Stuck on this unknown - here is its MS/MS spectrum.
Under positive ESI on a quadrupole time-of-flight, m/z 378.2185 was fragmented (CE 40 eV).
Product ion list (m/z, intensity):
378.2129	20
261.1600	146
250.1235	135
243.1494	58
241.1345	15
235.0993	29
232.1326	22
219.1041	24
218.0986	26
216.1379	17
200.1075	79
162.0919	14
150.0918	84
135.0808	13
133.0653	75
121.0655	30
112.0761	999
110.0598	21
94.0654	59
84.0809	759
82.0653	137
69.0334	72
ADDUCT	[M+H]+
FORMULA	C23H27N3O2
SMILES	COc1ccc(C(CNC(=O)C2CCN(C)C2)c2c[nH]c3ccccc23)cc1
